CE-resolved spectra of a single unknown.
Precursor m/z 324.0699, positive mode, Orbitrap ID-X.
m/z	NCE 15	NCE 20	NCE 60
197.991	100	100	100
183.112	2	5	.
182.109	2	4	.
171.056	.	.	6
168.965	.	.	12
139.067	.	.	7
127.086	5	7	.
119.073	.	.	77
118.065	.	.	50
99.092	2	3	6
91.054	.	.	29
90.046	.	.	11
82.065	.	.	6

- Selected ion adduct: [M+H]+
- Formula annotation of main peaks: 197.991 C8H9BrN+; 168.965 C7H6Br+; 119.073 C8H9N+; 118.065 C8H8N+; 91.054 C7H7+; 90.046 C7H6+
- Proposed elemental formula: C14H18BrN3O
- Report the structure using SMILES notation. Cc1ccc(NCc2nc(CC(C)C)no2)cc1Br
